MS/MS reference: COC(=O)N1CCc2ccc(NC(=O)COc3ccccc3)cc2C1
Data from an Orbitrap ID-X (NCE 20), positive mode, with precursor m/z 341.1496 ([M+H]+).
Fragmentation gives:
# large (>30%)
309.1231,327.1336
# medium (5-30%)
107.0488,175.0863,187.0863,219.1125
# small (<5%)
178.0431,215.0811,266.1172,283.1440
